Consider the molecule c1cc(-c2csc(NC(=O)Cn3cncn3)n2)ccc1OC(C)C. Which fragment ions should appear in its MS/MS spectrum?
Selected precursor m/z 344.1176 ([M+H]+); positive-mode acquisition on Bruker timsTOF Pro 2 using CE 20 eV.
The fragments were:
233.0384 5 C11H9N2O2S+
235.0904 38 C12H15N2OS+
247.0905 10 C13H15N2OS+
275.0853 100 C14H15N2O2S+
344.1180 60 C16H18N5O2S+
